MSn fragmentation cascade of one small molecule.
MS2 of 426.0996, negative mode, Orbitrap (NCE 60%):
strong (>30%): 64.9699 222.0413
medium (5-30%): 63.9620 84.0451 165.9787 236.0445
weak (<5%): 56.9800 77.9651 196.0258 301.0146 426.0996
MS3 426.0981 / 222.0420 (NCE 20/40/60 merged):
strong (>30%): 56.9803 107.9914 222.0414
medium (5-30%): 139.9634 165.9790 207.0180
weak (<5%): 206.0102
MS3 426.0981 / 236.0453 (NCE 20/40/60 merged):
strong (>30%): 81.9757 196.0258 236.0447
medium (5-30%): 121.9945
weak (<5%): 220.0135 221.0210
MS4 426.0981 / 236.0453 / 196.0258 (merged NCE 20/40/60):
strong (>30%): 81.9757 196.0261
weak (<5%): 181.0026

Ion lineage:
C18H24N3O3S3-, minus C7H12N2O3S gives C11H12NS2-
{"adduct": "[M-H]-", "formula": "C18H25N3O3S3", "smiles": "CC(C)(C)c1csc(-c2csc(S(=O)(=O)NCCCN3CCCC3=O)c2)n1"}
